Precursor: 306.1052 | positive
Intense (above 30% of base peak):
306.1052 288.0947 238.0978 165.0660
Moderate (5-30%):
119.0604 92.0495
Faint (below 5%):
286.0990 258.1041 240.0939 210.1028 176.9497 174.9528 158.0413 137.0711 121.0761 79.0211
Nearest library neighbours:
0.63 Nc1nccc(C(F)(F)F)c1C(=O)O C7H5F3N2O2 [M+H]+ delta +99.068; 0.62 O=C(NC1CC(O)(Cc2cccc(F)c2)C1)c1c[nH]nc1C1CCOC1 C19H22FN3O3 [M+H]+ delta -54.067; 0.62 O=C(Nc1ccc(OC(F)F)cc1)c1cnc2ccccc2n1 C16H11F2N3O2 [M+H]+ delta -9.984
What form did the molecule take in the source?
[M+H]+
State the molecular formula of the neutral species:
C15H13F2N3O2
Assigned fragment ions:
288.0947 C15H12F2N3O+, 238.0978 C14H12N3O+, 121.0761 C7H9N2+, 119.0604 C7H7N2+, 92.0495 C6H6N+
Observed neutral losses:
H2O (water) to 288.0947
Structure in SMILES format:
O=C(Nc1ccc(OC(F)F)cc1)c1cc2c(nn1)CCC2
Which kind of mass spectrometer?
Orbitrap ID-X
Energy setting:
30% (normalized)
